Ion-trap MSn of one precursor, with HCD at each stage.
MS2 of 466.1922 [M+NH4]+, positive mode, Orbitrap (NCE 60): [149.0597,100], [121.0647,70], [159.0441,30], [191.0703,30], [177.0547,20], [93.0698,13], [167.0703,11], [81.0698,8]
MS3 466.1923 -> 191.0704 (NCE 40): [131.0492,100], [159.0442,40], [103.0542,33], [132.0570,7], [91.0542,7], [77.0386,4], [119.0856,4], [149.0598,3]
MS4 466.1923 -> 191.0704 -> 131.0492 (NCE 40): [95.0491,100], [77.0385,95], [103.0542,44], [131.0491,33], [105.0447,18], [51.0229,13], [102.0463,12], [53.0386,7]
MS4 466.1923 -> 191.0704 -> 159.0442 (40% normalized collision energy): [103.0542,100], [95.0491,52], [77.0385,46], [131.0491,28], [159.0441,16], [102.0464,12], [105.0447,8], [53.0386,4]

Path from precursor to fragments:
C19H32NO12+ -(C8H21NO9)-> C11H11O3+ -(C2H4O2)-> C9H7O+
C19H32NO12+ -(C8H21NO9)-> C11H11O3+ -(CH4O)-> C10H7O2+
formula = C19H28O12
class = Prenol lipids / Terpene glycosides
np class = Terpenoids; Monoterpenoids; Iridoids monoterpenoids
smiles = COC(=O)C1=COC(OC2OC(CO)C(O)C(O)C2O)C2C1C(O)CC2(C)OC(C)=O
name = 8-O-Acetyl shanzhiside methyl ester
reported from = Barleria lupulina, Barleria prionitis, Phlomoides rotata, Phlomis spinidens and 6 more
